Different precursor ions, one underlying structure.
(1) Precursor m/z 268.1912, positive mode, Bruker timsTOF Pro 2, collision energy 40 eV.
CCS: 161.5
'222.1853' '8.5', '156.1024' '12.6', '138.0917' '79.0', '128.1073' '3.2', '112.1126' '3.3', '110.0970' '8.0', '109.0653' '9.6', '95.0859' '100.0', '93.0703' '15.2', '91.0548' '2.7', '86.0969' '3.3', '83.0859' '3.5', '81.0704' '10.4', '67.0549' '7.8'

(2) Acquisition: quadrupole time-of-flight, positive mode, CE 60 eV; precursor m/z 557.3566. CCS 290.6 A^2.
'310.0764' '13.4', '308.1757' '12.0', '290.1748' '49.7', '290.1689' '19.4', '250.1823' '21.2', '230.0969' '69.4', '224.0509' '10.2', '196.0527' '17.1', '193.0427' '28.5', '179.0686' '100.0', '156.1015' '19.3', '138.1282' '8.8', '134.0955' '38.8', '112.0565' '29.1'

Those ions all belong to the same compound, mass 267.1839 from 268.1912 as [M+H]+; 267.1837 from 557.3566 as [2M+Na]+.
{"formula": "C15H25NO3", "fragments": "from the [2M+Na]+ precursor, 250.1823 C15H24NO2+, 179.0686 C8H12NaO3+, 156.1015 C8H14NO2+, 138.1282 C9H16N+, 134.0955 C9H12N+", "smiles": "CCC(CC)(CC(=O)N1CCC2CCCC21)C(=O)O"}
